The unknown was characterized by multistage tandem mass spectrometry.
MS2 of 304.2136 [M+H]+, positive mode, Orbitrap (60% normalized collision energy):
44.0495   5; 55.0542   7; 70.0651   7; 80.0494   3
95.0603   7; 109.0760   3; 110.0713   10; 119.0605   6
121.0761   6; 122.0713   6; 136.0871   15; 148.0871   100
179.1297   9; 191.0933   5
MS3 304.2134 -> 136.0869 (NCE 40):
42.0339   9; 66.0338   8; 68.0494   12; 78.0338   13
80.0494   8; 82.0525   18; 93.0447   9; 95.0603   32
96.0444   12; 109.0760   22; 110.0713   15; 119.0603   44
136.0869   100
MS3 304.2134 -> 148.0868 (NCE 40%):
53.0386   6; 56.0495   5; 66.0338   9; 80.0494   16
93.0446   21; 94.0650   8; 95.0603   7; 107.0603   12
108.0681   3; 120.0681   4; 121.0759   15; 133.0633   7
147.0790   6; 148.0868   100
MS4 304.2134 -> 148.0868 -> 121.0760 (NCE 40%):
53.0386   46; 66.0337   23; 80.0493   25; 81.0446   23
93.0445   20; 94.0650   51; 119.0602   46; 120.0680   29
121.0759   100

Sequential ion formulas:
C16H26N5O+ -(C9H16N2O)-> C7H10N3+
C16H26N5O+ -(C8H16N2O)-> C8H10N3+ -(CHN)-> C7H9N2+
1. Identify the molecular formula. C16H25N5O
2. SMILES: Cc1ccc(N2CC(N(C)C(=O)NC3CCCCC3)C2)nn1
3. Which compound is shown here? 1-cyclohexyl-3-methyl-3-[1-(6-methylpyridazin-3-yl)azetidin-3-yl]urea
